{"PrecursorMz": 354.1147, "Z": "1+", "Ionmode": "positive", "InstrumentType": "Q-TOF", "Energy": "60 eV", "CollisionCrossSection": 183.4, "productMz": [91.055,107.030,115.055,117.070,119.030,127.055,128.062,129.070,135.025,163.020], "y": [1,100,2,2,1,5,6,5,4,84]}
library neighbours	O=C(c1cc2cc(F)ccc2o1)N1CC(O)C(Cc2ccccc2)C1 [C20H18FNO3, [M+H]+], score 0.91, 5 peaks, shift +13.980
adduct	[M+H]+
neutral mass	353.1063
candidate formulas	C20H16FNO4 (+3.1 ppm), C10H14F3N7O4 (+4.2 ppm), C15H19N3O5S (+8.2 ppm); 90 CHNOPSFCl formulas within 10 ppm
formula	C20H16FNO4
fragments	163.020 C9H4FO2+; 135.025 C8H4FO+; 129.070 C10H9+; 128.062 C10H8+; 127.055 C10H7+; 107.030 C7H4F+
groups	carboxylic acid; amide; benzene ring; pyrrolidine; furan; aryl fluoride
smiles	O=C(O)C1CN(C(=O)c2cc3cccc(F)c3o2)CC1c1ccccc1
